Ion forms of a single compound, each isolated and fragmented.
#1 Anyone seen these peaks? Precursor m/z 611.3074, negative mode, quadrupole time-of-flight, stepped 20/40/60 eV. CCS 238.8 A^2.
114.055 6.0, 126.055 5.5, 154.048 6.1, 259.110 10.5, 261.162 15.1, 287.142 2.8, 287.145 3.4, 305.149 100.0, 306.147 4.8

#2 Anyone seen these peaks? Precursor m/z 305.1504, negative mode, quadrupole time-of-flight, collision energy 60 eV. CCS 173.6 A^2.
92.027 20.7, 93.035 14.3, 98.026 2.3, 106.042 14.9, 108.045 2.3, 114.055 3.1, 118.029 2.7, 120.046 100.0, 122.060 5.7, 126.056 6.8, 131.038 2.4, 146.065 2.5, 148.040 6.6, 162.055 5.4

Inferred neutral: 306.1573 from 611.3074 as [2M-H]-; 306.1577 from 305.1504 as [M-H]-
1. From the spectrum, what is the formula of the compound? C16H22N2O4
2. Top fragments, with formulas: from the [M-H]- precursor, 126.056 C6H8NO2-, 120.046 C7H6NO-, 106.042 C7H6O-, 93.035 C6H5O-, 92.027 C6H4O-
3. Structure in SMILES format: CCOc1cccc(CNC(=O)CN2CCCC2C(=O)O)c1
